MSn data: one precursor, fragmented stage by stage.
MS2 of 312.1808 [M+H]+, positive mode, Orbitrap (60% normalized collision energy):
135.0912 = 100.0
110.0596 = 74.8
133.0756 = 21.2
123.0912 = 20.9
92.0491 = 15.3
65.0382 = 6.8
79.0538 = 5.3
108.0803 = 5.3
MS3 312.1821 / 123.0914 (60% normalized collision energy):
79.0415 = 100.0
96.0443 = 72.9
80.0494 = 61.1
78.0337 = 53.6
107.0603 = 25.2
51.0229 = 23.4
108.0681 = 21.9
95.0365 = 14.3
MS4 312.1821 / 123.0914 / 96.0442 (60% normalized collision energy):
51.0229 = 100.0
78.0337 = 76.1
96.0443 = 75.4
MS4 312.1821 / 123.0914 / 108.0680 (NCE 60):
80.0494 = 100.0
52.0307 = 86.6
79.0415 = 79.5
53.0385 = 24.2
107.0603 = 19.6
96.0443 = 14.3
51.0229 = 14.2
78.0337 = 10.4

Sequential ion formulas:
C17H22N5O+, minus C10H11N3O gives C7H11N2+, minus CH3 gives C6H8N2+
Formula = C17H21N5O
Smiles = CN(C)c1ncccc1CNC(=O)c1ncnc2c1CCCC2
